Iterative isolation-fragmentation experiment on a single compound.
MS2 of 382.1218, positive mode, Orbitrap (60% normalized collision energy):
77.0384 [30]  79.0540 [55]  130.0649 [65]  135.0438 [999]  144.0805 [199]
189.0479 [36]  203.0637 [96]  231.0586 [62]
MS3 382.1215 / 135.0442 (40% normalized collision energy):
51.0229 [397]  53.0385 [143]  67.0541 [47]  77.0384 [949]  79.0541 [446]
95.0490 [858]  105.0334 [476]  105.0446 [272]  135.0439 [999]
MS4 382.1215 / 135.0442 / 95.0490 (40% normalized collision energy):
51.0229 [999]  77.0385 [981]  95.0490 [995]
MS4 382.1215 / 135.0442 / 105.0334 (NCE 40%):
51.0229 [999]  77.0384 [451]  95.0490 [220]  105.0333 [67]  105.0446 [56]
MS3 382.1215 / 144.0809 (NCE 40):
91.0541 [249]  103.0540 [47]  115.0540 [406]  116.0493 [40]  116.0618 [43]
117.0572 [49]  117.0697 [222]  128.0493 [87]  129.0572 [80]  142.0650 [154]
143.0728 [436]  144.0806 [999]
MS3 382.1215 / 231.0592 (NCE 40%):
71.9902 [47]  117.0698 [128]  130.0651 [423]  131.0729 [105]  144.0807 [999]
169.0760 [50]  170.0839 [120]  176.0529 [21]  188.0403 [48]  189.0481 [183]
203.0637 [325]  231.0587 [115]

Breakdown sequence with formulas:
C20H20N3O3S+, minus C12H13N3OS gives C8H7O2+, minus C2O gives C6H7O+
C20H20N3O3S+, minus C12H13N3OS gives C8H7O2+, minus CH2O gives C7H5O+
C20H20N3O3S+, minus C8H9NO2 gives C12H11N2OS+
1. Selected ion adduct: [M+H]+
2. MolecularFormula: C20H19N3O3S
3. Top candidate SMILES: Cc1ccccc1-n1ccnc1SCC(=O)NCc1ccc2c(c1)OCO2
